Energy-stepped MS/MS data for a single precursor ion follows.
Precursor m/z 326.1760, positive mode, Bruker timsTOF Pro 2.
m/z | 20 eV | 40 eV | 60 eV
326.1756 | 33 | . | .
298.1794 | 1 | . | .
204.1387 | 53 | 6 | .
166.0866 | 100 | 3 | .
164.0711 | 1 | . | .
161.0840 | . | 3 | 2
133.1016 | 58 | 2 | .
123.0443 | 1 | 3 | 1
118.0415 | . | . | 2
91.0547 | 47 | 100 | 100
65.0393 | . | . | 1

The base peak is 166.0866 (C9H12NO2+) when the collision energy is low and 91.0547 (C7H7+) when it is high.
1. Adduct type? [M+H]+
2. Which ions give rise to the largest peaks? 204.1387 C13H18NO+, 166.0866 C9H12NO2+, 133.1016 C10H13+, 91.0547 C7H7+
3. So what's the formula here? C20H23NO3
4. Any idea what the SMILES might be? CCCC(C(=O)N1CCOc2ccc(O)cc2C1)c1ccccc1
